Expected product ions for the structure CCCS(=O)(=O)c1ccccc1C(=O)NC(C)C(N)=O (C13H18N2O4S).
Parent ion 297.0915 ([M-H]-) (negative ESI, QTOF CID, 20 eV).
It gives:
strong (>30%): 113.0360 [C4H5N2O2-]
medium (5-30%): 209.0269 [C10H9O3S-] 297.0909 [C13H17N2O4S-] 183.0466 87.0565 [C3H7N2O-] 191.0815 [C10H11N2O2-]
weak (<5%): 107.0171 [C3H7O2S-]
Collision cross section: 165.4
